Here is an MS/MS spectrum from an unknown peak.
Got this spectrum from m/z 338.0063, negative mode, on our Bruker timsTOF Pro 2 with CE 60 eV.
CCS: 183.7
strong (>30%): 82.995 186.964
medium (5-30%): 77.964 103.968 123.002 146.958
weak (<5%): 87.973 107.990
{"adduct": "[M-H]-", "formula": "C13H10FN3O3S2", "smiles": "s1ccc(S(=O)(=O)Nc2nnc(-c3cc(F)ccc3C)o2)c1"}
